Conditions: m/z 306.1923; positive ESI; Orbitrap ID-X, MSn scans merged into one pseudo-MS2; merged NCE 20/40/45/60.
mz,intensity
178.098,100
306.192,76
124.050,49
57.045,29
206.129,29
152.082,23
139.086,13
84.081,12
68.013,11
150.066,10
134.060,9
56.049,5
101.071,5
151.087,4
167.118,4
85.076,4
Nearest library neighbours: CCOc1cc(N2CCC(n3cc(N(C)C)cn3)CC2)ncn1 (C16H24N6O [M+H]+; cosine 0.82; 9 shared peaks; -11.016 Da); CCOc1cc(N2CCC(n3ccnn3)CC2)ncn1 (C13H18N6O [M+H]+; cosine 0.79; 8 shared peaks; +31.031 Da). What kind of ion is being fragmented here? [M+H]+. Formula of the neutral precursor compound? C15H23N5O2. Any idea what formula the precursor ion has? C15H24N5O2+. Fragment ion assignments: 178.098 C9H12N3O+; 124.050 C5H6N3O+; 57.045 C2H5N2+. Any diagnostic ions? 84.081 = tetrahydropyridinium (piperidine type). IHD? 7. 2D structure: CCOc1cc(N2CCC(N3CCCNC3=O)CC2)ncn1.
